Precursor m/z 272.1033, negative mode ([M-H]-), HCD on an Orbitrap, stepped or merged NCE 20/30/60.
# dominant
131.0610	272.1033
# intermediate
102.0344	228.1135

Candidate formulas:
C9H15F4N3O2 (+2.0 ppm), C14H15N3O3 (-2.8 ppm), C7H20FN5OS2 (+4.6 ppm); 10 CHNOPSFCl formulas within 5 ppm
Write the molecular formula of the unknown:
C14H15N3O3
What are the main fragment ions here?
228.1135 C13H14N3O-; 131.0610 C8H7N2-; 102.0344 C7H4N-
Which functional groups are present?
carboxylic acid, amide, benzene ring, pyrrolidine, pyrazole
Elucidated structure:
c1(C(=O)N2CCC(C(=O)O)C2)nn(C)c2ccccc12
